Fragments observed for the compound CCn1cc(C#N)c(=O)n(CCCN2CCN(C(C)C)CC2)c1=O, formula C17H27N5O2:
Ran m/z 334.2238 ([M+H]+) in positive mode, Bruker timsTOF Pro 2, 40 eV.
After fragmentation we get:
Large [>30%] at m/z 206.0930 [C10H12N3O2+] 178.0617 [C8H8N3O2+].
Medium [5-30%] at m/z 292.1776 [C14H22N5O2+] 334.2248 [C17H28N5O2+].
Small [<5%] at m/z 166.0621 [C7H8N3O2+] 107.0245 [C5H3N2O+] 289.1543 [C14H19N5O2+] 123.0194 150.0304 [C6H4N3O2+].
